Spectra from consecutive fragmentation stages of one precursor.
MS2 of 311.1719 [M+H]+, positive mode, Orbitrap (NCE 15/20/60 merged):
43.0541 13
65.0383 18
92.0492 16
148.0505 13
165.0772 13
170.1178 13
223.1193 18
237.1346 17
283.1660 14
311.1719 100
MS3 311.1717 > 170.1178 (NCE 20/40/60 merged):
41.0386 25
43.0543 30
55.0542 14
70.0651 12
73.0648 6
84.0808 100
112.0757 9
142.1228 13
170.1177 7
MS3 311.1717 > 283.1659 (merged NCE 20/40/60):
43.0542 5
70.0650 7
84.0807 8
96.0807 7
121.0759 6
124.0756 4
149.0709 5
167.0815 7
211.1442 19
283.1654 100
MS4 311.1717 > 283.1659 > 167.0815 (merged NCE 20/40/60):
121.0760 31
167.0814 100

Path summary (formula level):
C14H23N4O4+ -(C5H7N3O2)-> C9H16NO2+
C14H23N4O4+ -(N2)-> C14H23N2O4+ -(C6H12O2)-> C8H11N2O2+
formula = C14H22N4O4
smiles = CCCOCC(=O)N1CCCC1c1n[nH]nc1C(=O)OCC
